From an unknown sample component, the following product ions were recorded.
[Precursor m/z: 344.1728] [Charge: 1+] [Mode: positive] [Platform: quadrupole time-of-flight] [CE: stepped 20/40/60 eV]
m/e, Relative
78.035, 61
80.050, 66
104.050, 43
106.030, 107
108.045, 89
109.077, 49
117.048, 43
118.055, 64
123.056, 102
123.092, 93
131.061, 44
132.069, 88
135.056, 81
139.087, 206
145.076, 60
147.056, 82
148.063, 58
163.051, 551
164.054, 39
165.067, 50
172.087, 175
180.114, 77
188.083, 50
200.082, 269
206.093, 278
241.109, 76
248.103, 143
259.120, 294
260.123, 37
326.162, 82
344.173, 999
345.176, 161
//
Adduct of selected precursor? [M+H]+
What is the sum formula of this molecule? C17H21N5O3
Propose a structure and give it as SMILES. CNC(=O)c1ccc(C(=O)N2CCOCC2c2c(C)n[nH]c2C)cn1
